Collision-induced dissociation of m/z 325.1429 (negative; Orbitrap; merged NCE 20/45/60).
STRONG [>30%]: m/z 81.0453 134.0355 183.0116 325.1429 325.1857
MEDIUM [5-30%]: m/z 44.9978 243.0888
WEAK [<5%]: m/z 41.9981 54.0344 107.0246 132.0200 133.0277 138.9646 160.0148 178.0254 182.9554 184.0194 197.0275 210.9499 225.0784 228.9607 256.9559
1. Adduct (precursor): [M-H]-
2. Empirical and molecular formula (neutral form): C16H18N6O2
3. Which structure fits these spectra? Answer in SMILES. Cc1cnn(C2CCN(C(=O)c3ccnc4[nH]c(=O)[nH]c34)CC2)c1
